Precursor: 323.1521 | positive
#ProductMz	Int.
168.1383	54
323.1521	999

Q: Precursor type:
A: [M+H]+
Q: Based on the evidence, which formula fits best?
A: C17H23ClN2O2
Q: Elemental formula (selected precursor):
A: C17H24ClN2O2+
Q: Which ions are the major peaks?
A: 168.1383 C10H18NO+
Q: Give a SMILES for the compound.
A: O=C(NCC1CCN(C2CCOC2)CC1)c1ccccc1Cl
Q: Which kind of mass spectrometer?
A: Orbitrap ID-X
Q: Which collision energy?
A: NCE 20%
